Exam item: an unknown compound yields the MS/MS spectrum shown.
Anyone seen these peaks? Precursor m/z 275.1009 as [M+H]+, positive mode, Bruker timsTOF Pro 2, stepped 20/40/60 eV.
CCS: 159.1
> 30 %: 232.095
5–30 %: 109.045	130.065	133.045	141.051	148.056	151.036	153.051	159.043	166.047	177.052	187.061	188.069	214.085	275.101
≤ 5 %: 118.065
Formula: C12H13F3N2O2
Rdbe: 6
Smiles: NC(=O)N1CCOC(c2ccc(C(F)(F)F)cc2)C1
Name: 2-[4-(trifluoromethyl)phenyl]morpholine-4-carboxamide
